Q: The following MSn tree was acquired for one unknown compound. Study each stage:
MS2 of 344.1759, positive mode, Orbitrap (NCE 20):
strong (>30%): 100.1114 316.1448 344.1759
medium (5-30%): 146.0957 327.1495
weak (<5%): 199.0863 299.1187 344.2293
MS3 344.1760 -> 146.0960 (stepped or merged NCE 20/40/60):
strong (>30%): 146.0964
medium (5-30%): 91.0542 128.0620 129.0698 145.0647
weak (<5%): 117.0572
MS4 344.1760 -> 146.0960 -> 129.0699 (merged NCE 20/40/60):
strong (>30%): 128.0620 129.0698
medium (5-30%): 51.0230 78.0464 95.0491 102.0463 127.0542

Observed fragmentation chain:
C22H22N3O+ -(C12H10N2O)-> C10H12N+ -(H3N)-> C10H9+
Q: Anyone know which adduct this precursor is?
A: [M+H]+
Q: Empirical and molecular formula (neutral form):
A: C22H21N3O
Q: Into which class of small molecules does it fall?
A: Pyridines and derivatives / Phenylpyridines
Q: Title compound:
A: AZD-26
Q: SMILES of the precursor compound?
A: NC(=O)c1cnc(-c2ccc(C3(N)CCC3)cc2)c(-c2ccccc2)c1
